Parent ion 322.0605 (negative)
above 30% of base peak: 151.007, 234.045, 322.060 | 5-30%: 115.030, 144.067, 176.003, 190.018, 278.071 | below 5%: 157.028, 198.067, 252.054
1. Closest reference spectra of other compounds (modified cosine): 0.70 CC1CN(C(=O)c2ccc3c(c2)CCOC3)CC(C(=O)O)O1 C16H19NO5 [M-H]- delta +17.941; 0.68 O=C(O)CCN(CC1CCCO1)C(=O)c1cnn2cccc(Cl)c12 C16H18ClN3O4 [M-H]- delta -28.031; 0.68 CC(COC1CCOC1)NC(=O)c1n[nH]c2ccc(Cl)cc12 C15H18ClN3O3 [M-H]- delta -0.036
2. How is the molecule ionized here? [M-H]-
3. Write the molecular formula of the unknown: C14H14ClN3O4
4. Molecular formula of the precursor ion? C14H13ClN3O4-
5. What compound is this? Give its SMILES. CC1CN(C(=O)c2cnn3cccc(Cl)c23)CC(C(=O)O)O1
6. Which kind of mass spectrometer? Bruker timsTOF Pro 2
7. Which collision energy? 20/40/60 eV combined
8. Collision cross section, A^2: 178.3
